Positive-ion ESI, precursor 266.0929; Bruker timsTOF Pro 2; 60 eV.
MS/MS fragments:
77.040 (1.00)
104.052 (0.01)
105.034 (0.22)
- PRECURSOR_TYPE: [M+H]+
- How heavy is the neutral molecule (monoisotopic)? 265.0851
- Calculated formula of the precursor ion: C15H12N3O2+
- Major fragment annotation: 105.034 C7H5O+; 77.040 C6H5+
- The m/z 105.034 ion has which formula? C7H5O+
- Neutral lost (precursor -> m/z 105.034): C8H7N3O
- Are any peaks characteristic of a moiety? 105.034 = benzoyl; 77.040 = phenyl
- Determine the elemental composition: C15H11N3O2
- Unsaturation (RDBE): 12
- Predicted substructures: amide; benzene ring
- Identify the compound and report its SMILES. O=C(Nc1nonc1-c1ccccc1)c1ccccc1
